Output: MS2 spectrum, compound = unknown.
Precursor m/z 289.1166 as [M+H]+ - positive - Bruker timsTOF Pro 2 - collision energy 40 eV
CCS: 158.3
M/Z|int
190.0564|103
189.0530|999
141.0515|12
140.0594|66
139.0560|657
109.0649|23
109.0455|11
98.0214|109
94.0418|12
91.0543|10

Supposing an [M+H]+ ion, M works out to 289.1166 - 1.0073 = 288.1093 Da.
10 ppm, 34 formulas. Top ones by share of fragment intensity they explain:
C6H15F3N8S +0.3 ppm, 97%
C8H13FN8O3 -0.5 ppm, 100%
C10H16F4N2O3 -1.3 ppm, 97%
C13H15F3N2O2 +2.6 ppm, 100%
C13H18F2N2OS -5.1 ppm, 97%
C13H15F3N2O2 and C8H13FN8O3 explain the fragments about equally well. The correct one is C13H15F3N2O2 (+2.6 ppm, RDBE 6).
Product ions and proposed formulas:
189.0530 C9H8F3O+, loss of C4H8N2O
98.0214 C2H3F3N+, loss of C11H13NO2
Formula C13H15F3N2O2 - structure C=CCNC(=O)NC(c1ccc(OC)cc1)C(F)(F)F.
